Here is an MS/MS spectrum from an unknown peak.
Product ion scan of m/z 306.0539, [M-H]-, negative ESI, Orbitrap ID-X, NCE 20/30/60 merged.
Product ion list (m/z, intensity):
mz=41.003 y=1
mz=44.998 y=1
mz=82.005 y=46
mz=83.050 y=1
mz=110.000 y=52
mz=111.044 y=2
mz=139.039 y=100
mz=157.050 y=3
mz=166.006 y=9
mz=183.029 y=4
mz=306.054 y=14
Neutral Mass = 307.0611
Precursor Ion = C15H13ClNO4-
Fragments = 166.006 C8H5ClNO-, 139.039 C7H7O3-
Formula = C15H14ClNO4
Rdbe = 9
Groups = amide; benzene ring; aryl chloride
Smiles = CCOc1coc(C(=O)NCc2ccccc2Cl)cc1=O
